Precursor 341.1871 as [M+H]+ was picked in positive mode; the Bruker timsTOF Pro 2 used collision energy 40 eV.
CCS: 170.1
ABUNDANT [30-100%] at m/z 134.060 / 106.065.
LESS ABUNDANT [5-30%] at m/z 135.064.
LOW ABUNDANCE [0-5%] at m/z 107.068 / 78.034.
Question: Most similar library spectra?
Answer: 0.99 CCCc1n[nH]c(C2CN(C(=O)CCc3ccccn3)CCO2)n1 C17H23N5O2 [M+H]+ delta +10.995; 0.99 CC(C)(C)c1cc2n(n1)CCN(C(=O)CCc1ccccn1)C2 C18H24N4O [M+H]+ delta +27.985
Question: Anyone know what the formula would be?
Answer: C20H24N2O3
Question: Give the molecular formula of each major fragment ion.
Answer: 134.060 C8H8NO+; 106.065 C7H8N+
Question: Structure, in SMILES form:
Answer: COc1cc2c(cc1OC)CCN(C(=O)CCc1ccccn1)CC2
Question: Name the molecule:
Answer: 1-(7,8-dimethoxy-2,3,4,5-tetrahydro-1H-3-benzazepin-3-yl)-3-(pyridin-2-yl)propan-1-one
